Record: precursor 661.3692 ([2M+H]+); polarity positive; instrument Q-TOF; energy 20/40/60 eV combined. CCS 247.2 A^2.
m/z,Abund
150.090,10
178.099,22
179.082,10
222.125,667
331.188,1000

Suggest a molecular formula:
C16H22N6O2
Propose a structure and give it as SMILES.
CC1Cc2c(C(=O)NCCn3cnnc3C3CC3)n[nH]c2C(C)O1
